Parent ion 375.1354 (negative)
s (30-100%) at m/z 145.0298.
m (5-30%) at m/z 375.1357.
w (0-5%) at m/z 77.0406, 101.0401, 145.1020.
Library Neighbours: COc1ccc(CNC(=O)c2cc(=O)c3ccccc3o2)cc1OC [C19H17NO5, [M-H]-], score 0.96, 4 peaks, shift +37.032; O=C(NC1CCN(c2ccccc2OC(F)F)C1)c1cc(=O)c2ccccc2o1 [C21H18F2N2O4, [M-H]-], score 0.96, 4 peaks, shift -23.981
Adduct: [M-H]-
Formula: C22H20N2O4
Fragments: 145.0298 C9H5O2-, 101.0401 C8H5-, 77.0406 C6H5-
Smiles: o1c(C(=O)NC(C)c2ccc(N3CCCC3=O)cc2)cc(=O)c2ccccc12
Name: 4-oxo-N-{1-[4-(2-oxopyrrolidin-1-yl)phenyl]ethyl}-4H-chromene-2-carboxamide
Instrument: Bruker timsTOF Pro 2
Collision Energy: 20/40/60 eV combined
Ccs: 204.8
